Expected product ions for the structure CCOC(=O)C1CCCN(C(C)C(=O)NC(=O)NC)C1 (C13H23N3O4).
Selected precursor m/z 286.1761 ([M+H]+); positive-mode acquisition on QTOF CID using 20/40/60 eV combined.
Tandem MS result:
ions = [
    (82.065,3,"C5H8N+"),
    (110.097,25,"C7H12N+"),
    (138.091,7,"C8H12NO+"),
    (156.102,65,"C8H14NO2+"),
    (181.098,5,"C9H13N2O2+"),
    (184.134,100,"C10H18NO2+"),
    (229.155,12,"C11H21N2O3+"),
    (255.135,85,"C12H19N2O4+")
]
